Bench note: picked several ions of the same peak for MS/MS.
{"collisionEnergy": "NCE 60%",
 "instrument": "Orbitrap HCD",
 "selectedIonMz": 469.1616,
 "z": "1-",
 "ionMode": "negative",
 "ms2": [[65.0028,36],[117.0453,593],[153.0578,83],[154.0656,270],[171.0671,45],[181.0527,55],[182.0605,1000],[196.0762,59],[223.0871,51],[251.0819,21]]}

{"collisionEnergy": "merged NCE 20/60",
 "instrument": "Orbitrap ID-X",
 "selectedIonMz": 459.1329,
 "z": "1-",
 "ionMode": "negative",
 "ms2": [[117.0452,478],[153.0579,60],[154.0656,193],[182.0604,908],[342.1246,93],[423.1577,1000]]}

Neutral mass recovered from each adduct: 424.1634 from 469.1616 as [M+HCOO]-; 424.1635 from 459.1329 as [M+Cl]-.
FORMULA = C24H20N6O2
FRAGMENTS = from the [M+HCOO]- precursor, 223.0871 C14H11N2O-, 171.0671 C9H7N4-, 117.0453 C7H5N2-
SMILES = Cc1ccc(-c2cc(C(=O)NCc3nncn3-c3ccccc3)c3c(C)noc3n2)cc1
